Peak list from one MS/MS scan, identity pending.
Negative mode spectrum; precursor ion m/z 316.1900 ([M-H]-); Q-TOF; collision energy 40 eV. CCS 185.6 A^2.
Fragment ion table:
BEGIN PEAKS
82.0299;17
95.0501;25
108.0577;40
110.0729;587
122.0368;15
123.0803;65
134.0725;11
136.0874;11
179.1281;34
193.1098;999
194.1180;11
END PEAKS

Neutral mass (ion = [M-H]-): 316.1900 + 1.0073 = 317.1973 Da.
A 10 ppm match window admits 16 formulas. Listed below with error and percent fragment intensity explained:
C12H24FN7O2 -0.9 ppm, 100%
C13H28N5O2P -2.5 ppm, 100%
C15H23N7O +2.7 ppm, 100%
Result: C15H23N7O (+2.7 ppm, RDBE 8). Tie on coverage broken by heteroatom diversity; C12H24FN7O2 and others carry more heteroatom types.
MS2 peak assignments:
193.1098 C9H13N4O-, loss of C6H9N3
110.0729 C5H8N3-, loss of C10H14N4O
108.0577 C5H6N3-, loss of C10H16N4O
Parts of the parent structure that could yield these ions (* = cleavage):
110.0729 *Nc1cc(C)nn1C
108.0577 *Nc1cc(C)nn1C
Identity: N-(1,3-dimethyl-1H-pyrazol-5-yl)-2-[3-(propan-2-yl)-5H,6H,7H,8H-[1,2,4]triazolo[4,3-a]pyrazin-7-yl]acetamide, C15H23N7O, structure Cc1cc(NC(=O)CN2CCn3c(nnc3C(C)C)C2)n(C)n1.
